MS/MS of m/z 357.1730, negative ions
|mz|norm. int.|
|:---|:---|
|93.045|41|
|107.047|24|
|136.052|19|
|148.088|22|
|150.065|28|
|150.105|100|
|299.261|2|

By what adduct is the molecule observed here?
[M-H]-
Which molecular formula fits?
C19H23FN4O2
Write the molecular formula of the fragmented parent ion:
C19H22FN4O2-
Degree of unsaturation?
10
Structure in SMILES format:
CC(Cc1ccccc1F)C(=O)N1CCC(c2nc(C(N)=O)c[nH]2)CC1
Instrument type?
Bruker timsTOF Pro 2
CE:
60 eV
CCS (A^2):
196.0
